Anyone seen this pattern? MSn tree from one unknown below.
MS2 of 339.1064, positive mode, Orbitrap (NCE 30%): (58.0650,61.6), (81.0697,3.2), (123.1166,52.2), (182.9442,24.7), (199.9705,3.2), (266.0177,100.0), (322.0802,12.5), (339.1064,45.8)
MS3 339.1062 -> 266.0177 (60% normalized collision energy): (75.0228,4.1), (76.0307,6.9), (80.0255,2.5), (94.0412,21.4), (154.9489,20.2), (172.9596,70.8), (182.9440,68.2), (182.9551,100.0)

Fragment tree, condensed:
C16H24BrN2O+ -(C4H11N)-> C12H13BrNO+
Adduct: [M+H]+
Formula: C16H23BrN2O
Smiles: c1(Br)cccc(C(=O)NC2CC(C)(C)NC(C)(C)C2)c1
